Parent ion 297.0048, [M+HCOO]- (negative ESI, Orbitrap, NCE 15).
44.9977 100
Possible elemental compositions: C15H8S2 (-0.6 ppm), C9H7F3O3S (-0.8 ppm), C9H5ClF4N2 (-4.5 ppm); 15 CHNOPSFCl formulas within 5 ppm. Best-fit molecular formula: C9H7F3O3S. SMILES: CS(=O)(=O)c1ccc(C=O)c(C(F)(F)F)c1.
